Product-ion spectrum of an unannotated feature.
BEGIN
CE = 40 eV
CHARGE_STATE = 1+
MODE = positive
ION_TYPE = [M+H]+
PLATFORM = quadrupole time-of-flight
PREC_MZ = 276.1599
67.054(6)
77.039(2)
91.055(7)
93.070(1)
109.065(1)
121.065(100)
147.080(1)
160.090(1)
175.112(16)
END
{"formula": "C16H21NO3", "smiles": "COc1cccc(C2(C(=O)N3CC(O)C3)CCCC2)c1"}
